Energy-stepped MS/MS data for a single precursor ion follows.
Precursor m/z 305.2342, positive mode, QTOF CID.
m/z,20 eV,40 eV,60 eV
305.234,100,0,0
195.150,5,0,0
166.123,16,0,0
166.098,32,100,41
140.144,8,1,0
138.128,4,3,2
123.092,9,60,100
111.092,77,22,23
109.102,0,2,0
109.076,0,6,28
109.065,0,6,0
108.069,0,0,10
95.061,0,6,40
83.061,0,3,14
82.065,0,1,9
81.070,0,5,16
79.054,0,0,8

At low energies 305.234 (C17H29N4O+) dominates the spectrum; 123.092 (C7H11N2+) does so at high energies.
{"adduct": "[M+H]+", "fragments": "166.123 C10H16NO+; 166.098 C8H12N3O+; 123.092 C7H11N2+; 111.092 C6H11N2+; 109.076 C6H9N2+; 95.061 C5H7N2+; 83.061 C4H7N2+; 81.070 C6H9+", "formula": "C17H28N4O", "smiles": "CCc1nn(C)cc1CNC(=O)N1CC(C)C2CCCCC21", "name": "N-[(3-ethyl-1-methyl-1H-pyrazol-4-yl)methyl]-3-methyl-octahydro-1H-indole-1-carboxamide"}
